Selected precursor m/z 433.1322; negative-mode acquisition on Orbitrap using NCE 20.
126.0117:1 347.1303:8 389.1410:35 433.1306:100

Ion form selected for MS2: [M-H]-. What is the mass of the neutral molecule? 434.1397. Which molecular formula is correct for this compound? C25H23ClN2O3. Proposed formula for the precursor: C25H22ClN2O3-. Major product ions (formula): 389.1410 C24H22ClN2O-. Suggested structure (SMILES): CC(=O)N1c2ccc(-c3ccc(C(=O)O)cc3)cc2C(Nc2ccc(Cl)cc2)CC1C.
